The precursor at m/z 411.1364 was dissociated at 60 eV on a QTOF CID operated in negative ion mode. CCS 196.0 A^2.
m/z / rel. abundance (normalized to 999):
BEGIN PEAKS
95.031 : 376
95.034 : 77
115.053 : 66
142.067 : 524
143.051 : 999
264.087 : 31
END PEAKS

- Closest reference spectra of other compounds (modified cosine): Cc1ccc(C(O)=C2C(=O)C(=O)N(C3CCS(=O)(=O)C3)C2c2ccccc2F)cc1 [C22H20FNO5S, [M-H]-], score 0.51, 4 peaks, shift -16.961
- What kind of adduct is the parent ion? [M+HCOO]-
- Top-ranked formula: C21H19FN2O3
- What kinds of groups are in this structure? amide; benzene ring; aryl fluoride
- Enter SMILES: O=C(COc1ccc2ccccc2c1)NCCNC(=O)c1ccc(F)cc1
